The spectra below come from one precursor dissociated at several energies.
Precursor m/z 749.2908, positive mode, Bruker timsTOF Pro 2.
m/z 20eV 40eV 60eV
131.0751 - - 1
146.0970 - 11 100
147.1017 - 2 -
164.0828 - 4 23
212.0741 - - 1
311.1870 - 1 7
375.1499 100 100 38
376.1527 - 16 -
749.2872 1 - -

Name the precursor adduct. [2M+H]+. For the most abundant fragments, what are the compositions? 164.0828 C8H10N3O+, 146.0970 C10H12N+. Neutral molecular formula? C18H22N4O3S. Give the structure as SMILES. N1(S(=O)(=O)c2ccc3c(c2)N(C)CCC3)CCc2c(ncn(C)c2=O)C1.
